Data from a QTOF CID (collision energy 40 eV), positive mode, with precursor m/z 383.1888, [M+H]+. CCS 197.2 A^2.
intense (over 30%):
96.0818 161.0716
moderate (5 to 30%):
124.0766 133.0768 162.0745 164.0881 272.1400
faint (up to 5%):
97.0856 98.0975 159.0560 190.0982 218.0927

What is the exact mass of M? 382.1805
Chemical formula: C21H23FN4O2
Identify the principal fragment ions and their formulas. 272.1400 C15H18N3O2+; 164.0881 C10H11FN+; 96.0818 C6H10N+
What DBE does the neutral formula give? 12
Which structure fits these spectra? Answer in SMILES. O=C1CN(C(=O)CN2CCC(Nc3ccc(F)cc3)CC2)c2ccccc2N1
